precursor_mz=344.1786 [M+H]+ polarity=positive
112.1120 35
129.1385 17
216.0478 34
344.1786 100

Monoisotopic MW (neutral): 343.1718. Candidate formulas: C19H25N3OS (-1.5 ppm), C13H28Cl2FN5 (+2.2 ppm), C14H25F4N3S (+2.3 ppm), C12H22FN9S (+3.0 ppm), C11H24ClF2N7O (+4.2 ppm); 21 CHNOPSFCl formulas within 5 ppm. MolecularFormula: C19H25N3OS. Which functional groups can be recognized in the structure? amide; tertiary amine; benzene ring; piperidine; thiazole. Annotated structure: Cc1ccc(-c2nc(CC(=O)NCC3CCN(C)CC3)cs2)cc1. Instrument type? Orbitrap ID-X. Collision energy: NCE 20%.
